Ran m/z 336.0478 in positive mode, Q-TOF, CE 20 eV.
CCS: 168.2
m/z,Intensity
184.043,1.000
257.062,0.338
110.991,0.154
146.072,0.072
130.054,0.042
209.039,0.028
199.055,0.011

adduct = [M+H]+
candidate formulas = C14H10F5NOS (+0.6 ppm), C14H13N3O3S2 (+2.1 ppm), C8H11Cl2N9O2 (-2.2 ppm), C10H13ClF3NO6 (+6.5 ppm), C14H10FN3O4S (+8.7 ppm); 97 CHNOPSFCl formulas within 10 ppm
formula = C14H13N3O3S2
smiles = CS(=O)(=O)c1cccc(NCc2noc(-c3cccs3)n2)c1
